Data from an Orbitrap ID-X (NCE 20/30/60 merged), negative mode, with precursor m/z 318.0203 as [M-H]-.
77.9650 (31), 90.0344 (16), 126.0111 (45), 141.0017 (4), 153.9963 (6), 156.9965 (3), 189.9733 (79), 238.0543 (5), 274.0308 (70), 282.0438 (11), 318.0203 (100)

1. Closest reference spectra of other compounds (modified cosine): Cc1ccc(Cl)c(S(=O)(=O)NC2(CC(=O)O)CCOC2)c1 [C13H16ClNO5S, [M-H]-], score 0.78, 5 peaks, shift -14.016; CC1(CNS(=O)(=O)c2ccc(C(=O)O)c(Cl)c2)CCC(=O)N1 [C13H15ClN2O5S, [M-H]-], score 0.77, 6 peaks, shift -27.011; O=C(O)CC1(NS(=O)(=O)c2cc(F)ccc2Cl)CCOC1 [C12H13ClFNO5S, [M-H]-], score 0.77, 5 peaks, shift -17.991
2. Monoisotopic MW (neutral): 319.0281
3. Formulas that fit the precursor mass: C12H14ClNO5S (-1.7 ppm), C9H8F2N5O4P (-1.9 ppm), C11H11F2N3O2S2 (+4.7 ppm); 37 CHNOPSFCl formulas within 5 ppm
4. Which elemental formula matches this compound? C12H14ClNO5S
5. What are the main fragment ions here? 282.0438 C12H12NO5S-, 274.0308 C11H13ClNO3S-, 189.9733 C6H5ClNO2S-, 90.0344 C6H4N-, 77.9650 NO2S-
6. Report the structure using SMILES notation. O=C(O)C1(O)CCCN(S(=O)(=O)c2ccccc2Cl)C1
